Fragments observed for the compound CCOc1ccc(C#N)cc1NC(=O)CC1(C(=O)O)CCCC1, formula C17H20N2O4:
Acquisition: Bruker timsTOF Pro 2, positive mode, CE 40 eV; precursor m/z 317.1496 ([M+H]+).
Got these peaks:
65.039 7 C5H5+
67.055 20 C5H7+
79.055 21 C6H7+
81.070 100 C6H9+
83.086 5 C6H11+
109.067 14 C7H9O+
128.081 3
133.042 4 C7H5N2O+
134.050 10 C7H6N2O+
135.056 74 C7H7N2O+
161.036 63 C8H5N2O2+
163.088 57 C9H11N2O+
189.069 6
229.140 3
299.103 3
